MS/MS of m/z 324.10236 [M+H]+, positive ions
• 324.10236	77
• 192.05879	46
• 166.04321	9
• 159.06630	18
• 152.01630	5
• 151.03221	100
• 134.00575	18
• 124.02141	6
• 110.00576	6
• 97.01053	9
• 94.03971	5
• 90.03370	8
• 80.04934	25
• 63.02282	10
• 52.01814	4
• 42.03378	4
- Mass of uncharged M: 323.0953
- Which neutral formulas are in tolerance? C7H14F5N7S (-0.2 ppm), C9H20F3N3O2S2 (+0.6 ppm), C15H13N7S (-0.7 ppm), C10H20ClF2NO6 (+1.1 ppm), C11H15F6NO3 (-1.6 ppm); 33 CHNOPSFCl formulas within 5 ppm
- Empirical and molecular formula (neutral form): C15H13N7S
- Write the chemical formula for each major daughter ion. 192.05879 C9H10N3S+, 166.04321 C7H8N3S+, 159.06630 C8H7N4+, 94.03971 C4H4N3+, 52.01814 C3H2N+, 42.03378 C2H4N+
- Structure, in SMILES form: CN(c1ncnc2ccsc12)C1CN(c2nccnc2C#N)C1
- Instrument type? Orbitrap ID-X, MSn scans merged into one pseudo-MS2
- Energy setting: merged NCE 20/40/45/60
